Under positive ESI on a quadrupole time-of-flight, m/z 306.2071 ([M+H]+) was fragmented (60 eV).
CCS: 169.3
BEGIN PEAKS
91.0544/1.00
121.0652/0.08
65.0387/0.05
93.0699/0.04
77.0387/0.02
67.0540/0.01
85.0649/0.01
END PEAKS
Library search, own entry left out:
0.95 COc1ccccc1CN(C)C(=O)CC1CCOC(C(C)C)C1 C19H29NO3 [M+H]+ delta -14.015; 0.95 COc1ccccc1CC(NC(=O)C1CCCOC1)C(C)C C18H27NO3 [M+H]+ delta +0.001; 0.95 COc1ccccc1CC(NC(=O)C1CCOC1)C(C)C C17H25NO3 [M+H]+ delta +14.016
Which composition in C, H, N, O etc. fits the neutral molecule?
C18H27NO3
Is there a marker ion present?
91.0544 = benzyl/tropylium, 77.0387 = phenyl
Q: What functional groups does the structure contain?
amide, methoxy, benzene ring
Top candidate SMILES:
COc1ccccc1CC(NC(=O)C1CCOCC1)C(C)C
